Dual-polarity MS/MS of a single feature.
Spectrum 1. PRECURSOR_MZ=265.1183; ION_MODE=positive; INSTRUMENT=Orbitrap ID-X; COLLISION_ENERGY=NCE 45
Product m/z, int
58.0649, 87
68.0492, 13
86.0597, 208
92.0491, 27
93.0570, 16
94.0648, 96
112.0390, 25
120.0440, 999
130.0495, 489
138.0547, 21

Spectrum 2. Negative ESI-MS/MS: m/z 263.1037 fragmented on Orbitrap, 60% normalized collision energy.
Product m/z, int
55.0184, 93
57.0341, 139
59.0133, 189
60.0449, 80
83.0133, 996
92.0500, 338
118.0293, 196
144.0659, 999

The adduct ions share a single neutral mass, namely 264.1110 from 265.1183 as [M+H]+; 264.1110 from 263.1037 as [M-H]-.
1. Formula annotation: C13H16N2O4
2. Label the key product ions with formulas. from the [M-H]- precursor, 144.0659 C6H10NO3-, 118.0293 C7H4NO-, 92.0500 C6H6N-, 83.0133 C4H3O2-, 59.0133 C2H3O2-
3. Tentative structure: O=C(O)CC1COCCN1C(=O)Cc1ccncc1
